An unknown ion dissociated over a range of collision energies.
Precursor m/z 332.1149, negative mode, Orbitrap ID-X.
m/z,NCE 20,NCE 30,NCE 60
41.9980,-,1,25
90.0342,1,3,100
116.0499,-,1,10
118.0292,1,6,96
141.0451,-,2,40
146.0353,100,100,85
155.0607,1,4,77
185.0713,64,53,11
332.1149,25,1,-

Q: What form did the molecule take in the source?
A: [M-H]-
Q: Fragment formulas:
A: 185.0713 C11H9N2O-, 155.0607 C10H7N2-, 146.0353 C7H4N3O-, 141.0451 C9H5N2-, 41.9980 CNO-
Q: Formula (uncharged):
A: C18H15N5O2
Q: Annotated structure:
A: O=C(NCCn1nnc2ccccc2c1=O)c1c[nH]c2ccccc12
